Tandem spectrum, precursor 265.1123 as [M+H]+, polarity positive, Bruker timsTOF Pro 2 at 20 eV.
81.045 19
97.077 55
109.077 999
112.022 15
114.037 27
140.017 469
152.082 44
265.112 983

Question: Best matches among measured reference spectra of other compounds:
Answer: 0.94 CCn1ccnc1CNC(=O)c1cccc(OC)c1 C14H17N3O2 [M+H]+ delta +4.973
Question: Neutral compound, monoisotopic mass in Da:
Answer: 264.1045
Question: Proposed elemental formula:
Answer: C12H16N4OS
Question: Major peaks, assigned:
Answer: 152.082 C7H10N3O+, 140.017 C6H6NOS+, 109.077 C6H9N2+, 97.077 C5H9N2+
Question: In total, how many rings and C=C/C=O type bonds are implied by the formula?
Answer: 7
Question: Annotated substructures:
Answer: amide; imidazole; thiazole
Question: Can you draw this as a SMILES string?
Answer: CCn1ccnc1CNC(=O)c1sc(C)nc1C
